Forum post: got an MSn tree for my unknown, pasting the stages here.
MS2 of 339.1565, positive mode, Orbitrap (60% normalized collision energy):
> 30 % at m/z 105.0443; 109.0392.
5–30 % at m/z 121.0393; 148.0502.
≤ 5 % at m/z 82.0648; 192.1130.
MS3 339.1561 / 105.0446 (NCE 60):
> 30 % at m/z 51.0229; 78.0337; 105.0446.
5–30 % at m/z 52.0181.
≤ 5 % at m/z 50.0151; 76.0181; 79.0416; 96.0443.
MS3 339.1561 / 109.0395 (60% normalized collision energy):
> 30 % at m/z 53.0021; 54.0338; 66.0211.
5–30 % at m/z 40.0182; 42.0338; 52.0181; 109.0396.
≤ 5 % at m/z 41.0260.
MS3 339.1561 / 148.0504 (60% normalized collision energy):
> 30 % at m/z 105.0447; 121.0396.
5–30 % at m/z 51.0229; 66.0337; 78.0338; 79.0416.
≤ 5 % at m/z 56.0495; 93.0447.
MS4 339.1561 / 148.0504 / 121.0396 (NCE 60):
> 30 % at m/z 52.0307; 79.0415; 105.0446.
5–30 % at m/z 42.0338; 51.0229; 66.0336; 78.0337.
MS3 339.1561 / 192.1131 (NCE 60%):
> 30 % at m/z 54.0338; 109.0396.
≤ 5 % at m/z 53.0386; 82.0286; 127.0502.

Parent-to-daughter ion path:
C17H19N6O2+, minus C11H14N4O2 gives C6H5N2+
C17H19N6O2+, minus C12H14N4O gives C5H5N2O+
C17H19N6O2+, minus C10H13N3O gives C7H6N3O+, minus CHN gives C6H5N2O+
C17H19N6O2+, minus C7H5N3O gives C10H14N3O+
adduct: [M+H]+
formula: C17H18N6O2
smiles: Cn1nccc1C(=O)N1CCCCC1c1nc(-c2ccncc2)no1
name: 4-{5-[1-(1-METHYL-1H-PYRAZOLE-5-CARBONYL)PIPERIDIN-2-YL]-1,2,4-OXADIAZOL-3-YL}PYRIDINE
